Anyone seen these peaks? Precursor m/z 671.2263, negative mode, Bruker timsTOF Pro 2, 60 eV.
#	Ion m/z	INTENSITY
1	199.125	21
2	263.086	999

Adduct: [2M-H]-
Formula: C16H20N2O4S
Smiles: N#CCc1cccc(S(=O)(=O)N(CCC(=O)O)C2CCCC2)c1
